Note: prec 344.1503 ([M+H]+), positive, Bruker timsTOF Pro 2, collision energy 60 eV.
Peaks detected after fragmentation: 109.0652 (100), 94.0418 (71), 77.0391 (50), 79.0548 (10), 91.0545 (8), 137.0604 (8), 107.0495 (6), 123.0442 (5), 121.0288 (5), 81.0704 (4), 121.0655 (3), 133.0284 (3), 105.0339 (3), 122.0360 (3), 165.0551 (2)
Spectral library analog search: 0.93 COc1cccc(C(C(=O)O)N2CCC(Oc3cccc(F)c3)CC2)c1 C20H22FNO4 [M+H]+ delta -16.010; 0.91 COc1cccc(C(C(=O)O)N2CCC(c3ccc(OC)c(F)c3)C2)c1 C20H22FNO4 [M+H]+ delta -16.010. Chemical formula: C19H21NO5. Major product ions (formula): 109.0652 C7H9O+; 94.0418 C6H6O+; 77.0391 C6H5+. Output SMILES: O=C(O)C(c1cccc(OC)c1)N(C)CC1COc2ccccc2O1. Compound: 2-{[(2,3-dihydro-1,4-benzodioxin-2-yl)methyl](methyl)amino}-2-(3-methoxyphenyl)acetic acid.
